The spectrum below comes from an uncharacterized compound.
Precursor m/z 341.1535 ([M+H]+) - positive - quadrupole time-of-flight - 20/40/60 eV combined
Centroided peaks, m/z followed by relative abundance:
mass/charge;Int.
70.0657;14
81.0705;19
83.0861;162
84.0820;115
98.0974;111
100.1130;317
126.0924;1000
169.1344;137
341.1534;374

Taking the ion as [M+H]+, the neutral mass is 341.1535 - 1.0073 = 340.1462 Da.
Accurate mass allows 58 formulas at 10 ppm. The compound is C16H24N2O4S (+1.6 ppm, 6 rings plus double bonds).
Product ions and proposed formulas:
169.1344 C9H17N2O+, loss of C7H8O3S
126.0924 C7H12NO+, loss of C9H13NO3S
100.1130 C6H14N+, loss of C10H11NO4S
84.0820 C5H10N+, loss of C11H15NO4S; tetrahydropyridinium (piperidine type)
83.0861 C6H11+, loss of C10H14N2O4S
Fragmentation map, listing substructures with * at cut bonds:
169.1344 *CCNC(=O)N1CCCC(C)C1
126.0924 *C(=O)N1CCCC(C)C1
100.1130 *N1CCCC(C)C1
84.0820 *C1CCCN(*)C1
Note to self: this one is CC1CCCN(C(=O)NCCOc2ccc(S(C)(=O)=O)cc2)C1, C16H24N2O4S.
The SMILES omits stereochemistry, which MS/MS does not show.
